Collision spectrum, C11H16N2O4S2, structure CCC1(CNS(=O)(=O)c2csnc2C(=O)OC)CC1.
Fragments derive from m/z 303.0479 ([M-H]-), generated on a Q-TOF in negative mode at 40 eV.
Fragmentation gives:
63.962	37
70.982	999
81.975	36
82.983	26
83.991	420
112.007	44
149.030	36
218.031	982
Collision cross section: 173.3
